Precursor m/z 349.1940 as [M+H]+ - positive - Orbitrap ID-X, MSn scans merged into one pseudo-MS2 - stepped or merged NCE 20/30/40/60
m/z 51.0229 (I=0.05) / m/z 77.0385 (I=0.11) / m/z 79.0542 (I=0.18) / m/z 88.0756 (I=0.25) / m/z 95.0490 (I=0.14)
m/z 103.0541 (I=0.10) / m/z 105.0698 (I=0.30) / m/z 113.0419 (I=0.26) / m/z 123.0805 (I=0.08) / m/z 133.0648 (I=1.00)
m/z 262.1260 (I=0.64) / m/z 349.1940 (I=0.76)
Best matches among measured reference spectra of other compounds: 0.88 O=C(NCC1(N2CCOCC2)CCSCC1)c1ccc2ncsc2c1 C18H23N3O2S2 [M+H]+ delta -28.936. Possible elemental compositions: C11H24N8O5 (-0.7 ppm), C19H28N2O2S (-1.2 ppm), C12H28N8S2 (-3.2 ppm), C12H25FN8OS (+3.2 ppm), C10H27F2N6O3P (+4.9 ppm); 19 CHNOPSFCl formulas within 5 ppm. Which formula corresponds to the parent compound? C19H28N2O2S. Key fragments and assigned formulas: 262.1260 C15H20NOS+, 133.0648 C9H9O+, 113.0419 C6H9S+, 105.0698 C8H9+, 103.0541 C8H7+, 95.0490 C6H7O+, 88.0756 C4H10NO+, 77.0385 C6H5+. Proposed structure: Cc1ccc(C)c(C(=O)NCC2(N3CCOCC3)CCSCC2)c1.
